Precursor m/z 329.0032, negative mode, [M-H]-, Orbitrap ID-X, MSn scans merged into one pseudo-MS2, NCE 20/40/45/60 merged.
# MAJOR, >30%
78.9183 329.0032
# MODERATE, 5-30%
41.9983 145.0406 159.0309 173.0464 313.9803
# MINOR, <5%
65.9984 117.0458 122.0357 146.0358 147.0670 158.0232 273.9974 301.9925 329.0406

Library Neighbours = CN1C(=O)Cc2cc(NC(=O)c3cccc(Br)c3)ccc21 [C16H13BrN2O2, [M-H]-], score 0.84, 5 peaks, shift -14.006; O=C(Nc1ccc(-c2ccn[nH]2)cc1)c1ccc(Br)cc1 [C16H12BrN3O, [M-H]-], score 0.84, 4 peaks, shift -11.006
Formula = C14H11BrN4O
Fragments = 313.9803 C13H7BrN4O-; 173.0464 C8H5N4O-; 159.0309 C7H3N4O-; 78.9183 Br-; 41.9983 CNO-
Diagnostic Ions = 78.9183 = bromide, 41.9983 = cyanate
Groups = amide; benzene ring; pyrazole; pyrimidine; aryl bromide
Smiles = Cc1cc2ncc(NC(=O)c3cccc(Br)c3)cn2n1
